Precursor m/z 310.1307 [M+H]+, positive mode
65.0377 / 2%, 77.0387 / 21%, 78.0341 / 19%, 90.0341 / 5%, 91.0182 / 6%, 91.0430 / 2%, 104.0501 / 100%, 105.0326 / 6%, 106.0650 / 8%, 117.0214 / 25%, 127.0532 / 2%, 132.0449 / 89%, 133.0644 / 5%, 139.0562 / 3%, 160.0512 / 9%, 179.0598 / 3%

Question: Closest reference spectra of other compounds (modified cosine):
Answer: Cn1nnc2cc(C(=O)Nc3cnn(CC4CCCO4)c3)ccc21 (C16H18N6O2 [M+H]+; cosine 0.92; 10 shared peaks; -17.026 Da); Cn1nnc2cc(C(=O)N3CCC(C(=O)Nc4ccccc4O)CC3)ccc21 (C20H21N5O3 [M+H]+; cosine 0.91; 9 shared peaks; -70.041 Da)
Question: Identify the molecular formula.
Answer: C16H15N5O2
Question: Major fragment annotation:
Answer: 160.0512 C8H6N3O+, 132.0449 C8H6NO+, 106.0650 C7H8N+, 104.0501 C7H6N+, 77.0387 C6H5+
Question: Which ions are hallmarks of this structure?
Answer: 105.0326 = benzoyl, 77.0387 = phenyl
Question: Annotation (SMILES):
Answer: CNC(=O)c1cccc(NC(=O)c2ccc3c(c2)nnn3C)c1
Question: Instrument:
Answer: Bruker timsTOF Pro 2
Question: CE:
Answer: 60 eV
Question: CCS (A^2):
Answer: 169.0
